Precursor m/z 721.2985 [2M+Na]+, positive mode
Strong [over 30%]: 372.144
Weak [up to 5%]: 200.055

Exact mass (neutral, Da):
349.1539
So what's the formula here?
C19H19N5O2
Molecular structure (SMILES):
C1CC2(C1)CC(NC(=O)c1nc3nccc(C)n3n1)c1ccccc1O2
Instrument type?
Bruker timsTOF Pro 2
CE:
40 eV
CCS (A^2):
282.7
